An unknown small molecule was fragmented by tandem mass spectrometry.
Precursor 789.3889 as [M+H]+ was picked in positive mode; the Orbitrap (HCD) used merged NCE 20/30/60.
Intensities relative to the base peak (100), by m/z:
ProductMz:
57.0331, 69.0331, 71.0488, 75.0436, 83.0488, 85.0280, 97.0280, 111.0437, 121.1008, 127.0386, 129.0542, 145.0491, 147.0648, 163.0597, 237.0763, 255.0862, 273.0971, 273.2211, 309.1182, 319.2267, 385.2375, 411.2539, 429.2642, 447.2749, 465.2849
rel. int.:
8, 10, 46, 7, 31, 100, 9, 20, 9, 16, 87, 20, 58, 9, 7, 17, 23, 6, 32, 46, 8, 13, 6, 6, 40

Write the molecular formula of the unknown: C38H60O17. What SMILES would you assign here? C=C1CC23CCC4C(C)(C(=O)OC5OC(CO)C(O)C(O)C5O)CCCC4(C)C2CCC1(OC1OC(CO)C(O)C(O)C1OC1OC(C)C(O)C(O)C1O)C3. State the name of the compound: Dulcoside A.
